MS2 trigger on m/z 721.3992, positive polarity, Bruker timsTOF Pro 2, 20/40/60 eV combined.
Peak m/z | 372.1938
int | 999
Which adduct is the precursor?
[2M+Na]+
Formula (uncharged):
C23H27NO2
